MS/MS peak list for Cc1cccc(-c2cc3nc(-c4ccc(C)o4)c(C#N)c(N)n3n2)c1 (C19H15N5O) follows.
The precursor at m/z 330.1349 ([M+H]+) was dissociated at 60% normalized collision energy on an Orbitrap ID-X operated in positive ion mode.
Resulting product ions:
43.0176[88]
65.0382[229]
91.0539[1000]
109.0645[70]
119.0601[55]
132.0442[34]
133.0632[41]
144.0554[43]
157.0394[67]
157.0760[172]
171.0666[134]
185.0824[33]
195.0666[60]
239.0807[53]
261.1142[54]
286.1098[73]
287.1176[104]
288.1256[37]
315.1126[27]
330.1362[153]
